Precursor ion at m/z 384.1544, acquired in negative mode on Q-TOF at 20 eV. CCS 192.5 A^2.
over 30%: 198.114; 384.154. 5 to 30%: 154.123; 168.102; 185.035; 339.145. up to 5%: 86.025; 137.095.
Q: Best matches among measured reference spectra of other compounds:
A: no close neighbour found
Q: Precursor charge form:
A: [M-H]-
Q: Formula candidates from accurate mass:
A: C18H22F3N3O3 (+0.9 ppm), C16H27N5O2S2 (+2.8 ppm), C16H27F3NO4P (-3.4 ppm), C20H29ClFNOS (-6.7 ppm), C16H21F6N3O (+7.3 ppm); 86 CHNOPSFCl formulas within 10 ppm
Q: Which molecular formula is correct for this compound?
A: C18H22F3N3O3
Q: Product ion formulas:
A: 198.114 C10H16NO3-, 185.035 C10H5N2O2-, 168.102 C9H14NO2-, 154.123 C9H16NO-, 86.025 C3H4NO2-
Q: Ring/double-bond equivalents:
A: 8
Q: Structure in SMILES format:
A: O=C(NC(CO)C(O)C1CCCCC1)c1c(C(F)(F)F)nc2ccccn12
